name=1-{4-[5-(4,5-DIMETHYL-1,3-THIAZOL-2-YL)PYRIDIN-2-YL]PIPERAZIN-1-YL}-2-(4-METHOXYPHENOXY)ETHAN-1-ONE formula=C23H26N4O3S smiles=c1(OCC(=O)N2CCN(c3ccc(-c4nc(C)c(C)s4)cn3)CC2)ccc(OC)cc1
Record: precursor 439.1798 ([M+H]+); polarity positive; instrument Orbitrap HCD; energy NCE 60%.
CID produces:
strong (>30%): 218.075 [C11H12N3S+] 230.075 [C12H12N3S+] 232.090 [C12H14N3S+]
medium (5-30%): 206.075 [C10H12N3S+] 205.067 273.117 [C14H17N4S+] 137.060 [C8H9O2+]
weak (<5%): 109.065 [C7H9O+]
